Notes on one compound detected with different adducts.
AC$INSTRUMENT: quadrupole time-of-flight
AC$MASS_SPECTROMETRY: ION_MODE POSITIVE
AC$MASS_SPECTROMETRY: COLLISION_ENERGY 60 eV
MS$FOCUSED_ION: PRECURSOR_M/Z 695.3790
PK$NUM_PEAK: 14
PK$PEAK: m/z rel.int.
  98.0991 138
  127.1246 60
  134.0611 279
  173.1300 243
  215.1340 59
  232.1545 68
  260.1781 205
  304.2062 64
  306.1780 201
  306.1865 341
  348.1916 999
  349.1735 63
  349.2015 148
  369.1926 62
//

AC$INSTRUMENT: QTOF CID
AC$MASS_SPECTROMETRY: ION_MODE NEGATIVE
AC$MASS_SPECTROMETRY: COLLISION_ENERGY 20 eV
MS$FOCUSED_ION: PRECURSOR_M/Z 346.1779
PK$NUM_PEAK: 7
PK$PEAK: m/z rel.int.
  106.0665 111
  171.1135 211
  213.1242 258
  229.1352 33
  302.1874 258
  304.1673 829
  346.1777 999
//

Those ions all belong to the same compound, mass 347.1859 from 695.3790 as [2M+H]+; 347.1852 from 346.1779 as [M-H]-.
{"formula": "C18H25N3O4", "fragments": "from the [2M+H]+ precursor, 348.1916 C18H26N3O4+, 260.1781 C15H22N3O+, 173.1300 C8H17N2O2+, 134.0611 C8H8NO+, 127.1246 C7H15N2+", "smiles": "CC(=O)N(CC(=O)O)C1CCCN(C(=O)Cc2ccc(C)nc2)CC1"}
